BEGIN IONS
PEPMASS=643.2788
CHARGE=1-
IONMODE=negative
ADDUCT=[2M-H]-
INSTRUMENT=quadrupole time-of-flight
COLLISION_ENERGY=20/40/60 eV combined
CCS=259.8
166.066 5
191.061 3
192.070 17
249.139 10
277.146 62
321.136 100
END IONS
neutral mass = 322.1430
formula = C18H18N4O2
fragments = 321.136 C18H17N4O2-; 277.146 C17H17N4-; 166.066 C12H8N-
smiles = CC(C)(C)n1cc(C=Cc2cc(C(=O)O)c3ccccc3n2)nn1
